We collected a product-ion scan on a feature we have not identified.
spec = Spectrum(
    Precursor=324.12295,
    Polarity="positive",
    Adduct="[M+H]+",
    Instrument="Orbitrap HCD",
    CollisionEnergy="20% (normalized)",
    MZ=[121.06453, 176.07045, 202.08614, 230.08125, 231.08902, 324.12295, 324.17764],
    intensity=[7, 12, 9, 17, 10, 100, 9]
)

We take [M+H]+, so the intact neutral weighs 324.12295 - 1.0073 = 323.1157 Da.
26 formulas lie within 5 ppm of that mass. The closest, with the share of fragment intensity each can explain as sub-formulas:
C19H17NO4 -0.3 ppm, 100%
C9H15F2N7O4 +1.0 ppm, 100%
C12H17N7O2S -2.4 ppm, 100%
C14H18ClN5O2 +2.4 ppm, 100%
Coverage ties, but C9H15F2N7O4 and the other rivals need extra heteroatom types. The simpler C19H17NO4 is right (-0.3 ppm; RDBE 12).
Main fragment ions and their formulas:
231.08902 C13H13NO3+, loss of C6H5O
230.08125 C13H12NO3+, loss of C6H6O
202.08614 C12H12NO2+, loss of C7H6O2
176.07045 C10H10NO2+, loss of C9H8O2
121.06453 C8H9O+, loss of C11H9NO3
Each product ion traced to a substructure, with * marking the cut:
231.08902 *C(C)C(=O)Nc1ccc2c(C)cc(=O)oc2c1
230.08125 *C(C)C(=O)Nc1ccc2c(C)cc(=O)oc2c1
176.07045 *Nc1ccc2c(C)cc(=O)oc2c1
121.06453 *C(C)Oc1ccccc1
The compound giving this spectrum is N-(4-methyl-2-oxo-2H-chromen-7-yl)-2-phenoxypropanamide, C19H17NO4, SMILES Cc1cc(=O)oc2cc(NC(=O)C(C)Oc3ccccc3)ccc12.
